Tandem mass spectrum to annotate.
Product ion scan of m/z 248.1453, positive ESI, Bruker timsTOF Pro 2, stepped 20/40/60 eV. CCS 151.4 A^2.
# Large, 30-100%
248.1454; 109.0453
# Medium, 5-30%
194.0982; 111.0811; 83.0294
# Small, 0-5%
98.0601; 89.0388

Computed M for [M+H-NH3]+: 248.1453 + 16.0193 = 264.1646
Accurate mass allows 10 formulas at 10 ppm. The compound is C15H21FN2O (+3.0 ppm, 6 rings plus double bonds).
Can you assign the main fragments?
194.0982 C11H13FNO+, loss of C4H6
111.0811 C7H11O+, loss of C8H8FN
109.0453 C7H6F+, loss of C8H13NO; fluorobenzyl
The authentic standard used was 4-amino-N-cyclobutyl-N-[(2-fluorophenyl)methyl]butanamide, C15H21FN2O, SMILES C(CN)CC(=O)N(Cc1ccccc1F)C1CCC1.
